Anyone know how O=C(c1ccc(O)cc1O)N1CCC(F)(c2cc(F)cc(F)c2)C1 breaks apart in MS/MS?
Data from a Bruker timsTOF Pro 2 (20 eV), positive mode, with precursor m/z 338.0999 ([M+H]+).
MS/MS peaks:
peak_mz:
338.101, 318.094, 182.078, 137.024
Int.:
70, 100, 28, 66
